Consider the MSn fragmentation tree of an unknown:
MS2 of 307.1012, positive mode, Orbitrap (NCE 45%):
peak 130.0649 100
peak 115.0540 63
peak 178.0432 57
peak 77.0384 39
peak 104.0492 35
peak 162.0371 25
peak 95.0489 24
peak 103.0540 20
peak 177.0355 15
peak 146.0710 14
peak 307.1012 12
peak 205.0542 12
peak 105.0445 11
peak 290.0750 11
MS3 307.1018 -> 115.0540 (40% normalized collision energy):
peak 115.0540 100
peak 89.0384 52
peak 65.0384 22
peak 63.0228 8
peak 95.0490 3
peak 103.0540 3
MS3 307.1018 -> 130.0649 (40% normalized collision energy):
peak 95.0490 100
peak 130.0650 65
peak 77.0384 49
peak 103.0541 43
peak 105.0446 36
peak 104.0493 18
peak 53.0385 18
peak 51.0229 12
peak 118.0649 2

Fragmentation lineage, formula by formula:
C17H15N4S+ -(C8H8N4S)-> C9H7+
C17H15N4S+ -(C8H7N3S)-> C9H8N+
adduct: [M+H]+
formula: C17H14N4S
smiles: C1=C(c2ccccc2)Sc2nnc(-c3ccccc3)n2NC1
name: 3,8-diphenyl-5,6-dihydro[1,2,4]triazolo[3,4-b][1,3,4]thiadiazepine
